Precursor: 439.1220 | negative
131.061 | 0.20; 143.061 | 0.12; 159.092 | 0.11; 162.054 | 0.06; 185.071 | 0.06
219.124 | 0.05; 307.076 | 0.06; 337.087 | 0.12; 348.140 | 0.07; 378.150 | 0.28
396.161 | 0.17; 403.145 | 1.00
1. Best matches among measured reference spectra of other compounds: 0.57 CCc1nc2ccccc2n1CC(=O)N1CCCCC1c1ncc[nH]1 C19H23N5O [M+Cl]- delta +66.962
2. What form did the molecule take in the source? [M+Cl]-
3. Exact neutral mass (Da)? 404.1536
4. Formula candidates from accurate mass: C11H26ClFN8O3S (+1.2 ppm), C22H21ClN6 (+2.4 ppm), C17H26F2N4OS2 (+2.4 ppm), C24H21FN2O3 (-2.5 ppm); 76 CHNOPSFCl formulas within 5 ppm
5. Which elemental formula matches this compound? C24H21FN2O3
6. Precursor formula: C24H21ClFN2O3-
7. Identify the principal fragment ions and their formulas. 403.145 C24H20FN2O3-, 378.150 C23H21FNO3-, 159.092 C10H11N2-, 143.061 C9H7N2-, 131.061 C8H7N2-
8. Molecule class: Benzenoids > Naphthalenes
9. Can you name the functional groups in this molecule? carboxylic acid; amide; nitrile; benzene ring; aryl fluoride
10. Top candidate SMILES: CC(C(=O)Nc1cc(C#N)ccc1CCCC(=O)O)c1ccc(F)c2ccccc12
11. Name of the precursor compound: ONO-AE3-208
12. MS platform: Orbitrap ID-X
13. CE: merged NCE 15/20/60
